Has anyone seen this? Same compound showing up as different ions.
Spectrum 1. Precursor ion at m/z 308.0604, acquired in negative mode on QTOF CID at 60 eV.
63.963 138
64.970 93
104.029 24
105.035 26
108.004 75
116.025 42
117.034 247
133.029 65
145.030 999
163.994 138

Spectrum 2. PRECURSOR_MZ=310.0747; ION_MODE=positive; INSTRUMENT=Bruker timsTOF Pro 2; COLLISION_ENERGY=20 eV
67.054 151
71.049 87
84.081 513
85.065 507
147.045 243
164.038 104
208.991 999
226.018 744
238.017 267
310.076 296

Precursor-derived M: 309.0677 from 308.0604 as [M-H]-, 309.0674 from 310.0747 as [M+H]+.
Anyone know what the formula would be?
C14H15NO5S
Which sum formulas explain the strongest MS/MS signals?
from the [M-H]- precursor, 163.994 C8H4O2S-; 145.030 C9H5O2-; 117.034 C8H5O-; 64.970 HO2S-; 63.963 O2S-
Proposed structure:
O=c1ccc2cc(S(=O)(=O)NCC3CCCO3)ccc2o1
